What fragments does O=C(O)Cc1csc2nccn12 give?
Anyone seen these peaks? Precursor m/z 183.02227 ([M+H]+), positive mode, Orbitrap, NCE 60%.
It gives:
major, 30-100%: m/z 137.01658, 138.02432
moderate, 5-30%: m/z 68.03660, 93.04443, 94.05225, 100.00868, 105.04443, 106.05225, 139.03219
minor, 0-5%: m/z 69.04441, 71.98995, 84.03148, 99.00084, 110.00557, 165.01142, 183.02221
